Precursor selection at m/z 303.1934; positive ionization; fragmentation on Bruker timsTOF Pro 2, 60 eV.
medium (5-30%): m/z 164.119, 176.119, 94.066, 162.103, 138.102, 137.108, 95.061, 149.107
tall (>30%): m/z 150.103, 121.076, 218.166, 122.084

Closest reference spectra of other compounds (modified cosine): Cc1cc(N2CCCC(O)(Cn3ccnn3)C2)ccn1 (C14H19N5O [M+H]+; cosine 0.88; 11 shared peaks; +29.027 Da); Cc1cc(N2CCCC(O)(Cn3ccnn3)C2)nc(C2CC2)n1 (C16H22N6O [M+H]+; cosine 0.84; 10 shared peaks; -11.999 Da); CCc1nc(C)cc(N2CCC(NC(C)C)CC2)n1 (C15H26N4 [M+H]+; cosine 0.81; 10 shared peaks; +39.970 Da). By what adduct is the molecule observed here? [M+H]+. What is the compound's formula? C15H22N6O. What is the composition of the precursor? C15H23N6O+. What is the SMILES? CCc1nc(C)cc(N2CCCC(O)(Cn3ccnn3)C2)n1. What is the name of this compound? 1-(2-ethyl-6-methylpyrimidin-4-yl)-3-[(1H-1,2,3-triazol-1-yl)methyl]piperidin-3-ol.
